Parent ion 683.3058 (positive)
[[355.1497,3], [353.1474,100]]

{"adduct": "[2M+Na]+", "neutral_mass": "330.1580", "formula": "C18H22N2O4", "fragments": "353.1474 C18H22N2NaO4+", "instrument": "Bruker timsTOF Pro 2", "collision_energy": "40 eV", "ccs": "252.1"}
